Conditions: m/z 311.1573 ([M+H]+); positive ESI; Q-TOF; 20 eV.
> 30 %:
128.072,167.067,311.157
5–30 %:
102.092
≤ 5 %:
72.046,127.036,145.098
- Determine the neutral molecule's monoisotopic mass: 310.1493
- Which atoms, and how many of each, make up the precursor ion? C16H21F2N2O2+
- Interpreted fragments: 167.067 C10H9F2+, 128.072 C6H10NO2+, 127.036 C7H5F2+, 102.092 C5H12NO+, 72.046 C3H6NO+
- The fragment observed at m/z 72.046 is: C3H6NO+
- Loss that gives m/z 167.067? C6H12N2O2
- Candidate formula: C16H20F2N2O2
- Total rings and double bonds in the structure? 7
- Which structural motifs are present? urea, benzene ring, morpholine, aryl fluoride
- Enter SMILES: CC1COCCN1C(=O)NC(c1cc(F)ccc1F)C1CC1
